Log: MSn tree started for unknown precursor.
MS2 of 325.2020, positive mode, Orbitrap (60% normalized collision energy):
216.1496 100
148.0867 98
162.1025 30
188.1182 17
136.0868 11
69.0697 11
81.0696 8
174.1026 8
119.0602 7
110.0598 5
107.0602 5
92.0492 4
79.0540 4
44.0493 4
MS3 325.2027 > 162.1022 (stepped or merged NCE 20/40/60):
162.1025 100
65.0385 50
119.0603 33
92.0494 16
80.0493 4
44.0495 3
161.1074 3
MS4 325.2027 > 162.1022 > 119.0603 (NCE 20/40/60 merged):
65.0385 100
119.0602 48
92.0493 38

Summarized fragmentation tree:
C19H25N4O+ -(C10H13NO)-> C9H12N3+ -(C2H5N)-> C7H7N2+
Adduct: [M+H]+
Formula: C19H24N4O
Smiles: Cc1cccnc1OCC1CCN(c2ncnc3c2CCC3)CC1
